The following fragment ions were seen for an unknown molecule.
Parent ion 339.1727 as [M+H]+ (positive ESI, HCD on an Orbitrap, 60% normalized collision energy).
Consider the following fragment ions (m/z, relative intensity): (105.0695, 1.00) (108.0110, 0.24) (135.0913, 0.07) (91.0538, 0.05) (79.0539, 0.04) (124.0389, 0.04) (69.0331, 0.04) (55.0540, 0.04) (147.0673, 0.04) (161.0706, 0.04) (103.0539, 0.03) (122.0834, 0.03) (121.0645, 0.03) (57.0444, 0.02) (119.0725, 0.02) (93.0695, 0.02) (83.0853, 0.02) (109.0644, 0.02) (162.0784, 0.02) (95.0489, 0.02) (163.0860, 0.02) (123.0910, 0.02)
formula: C17H26N2O3S
smiles: c1cccc(C(C)NC(=O)CN(C2CCCCC2)S(C)(=O)=O)c1
